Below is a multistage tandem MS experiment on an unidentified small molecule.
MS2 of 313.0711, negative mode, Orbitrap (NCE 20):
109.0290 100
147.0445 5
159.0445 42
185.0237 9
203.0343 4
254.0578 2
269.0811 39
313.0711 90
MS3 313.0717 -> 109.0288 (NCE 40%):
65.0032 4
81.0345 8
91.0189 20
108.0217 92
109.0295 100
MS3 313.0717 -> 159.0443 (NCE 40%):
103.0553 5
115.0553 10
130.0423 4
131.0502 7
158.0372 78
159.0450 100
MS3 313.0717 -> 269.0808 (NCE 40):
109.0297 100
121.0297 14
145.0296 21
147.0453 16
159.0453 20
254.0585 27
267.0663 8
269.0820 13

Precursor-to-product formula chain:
C17H13O6- -(C11H8O4)-> C6H5O2-
C17H13O6- -(C7H6O4)-> C10H7O2-
C17H13O6- -(CO2)-> C16H13O4-
1. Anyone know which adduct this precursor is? [M-H]-
2. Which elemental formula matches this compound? C17H14O6
3. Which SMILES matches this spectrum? c1(C=CC(=O)O)ccc(O)c(O)c1C=Cc1ccc(O)c(O)c1
4. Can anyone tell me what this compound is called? salvianolic acid F
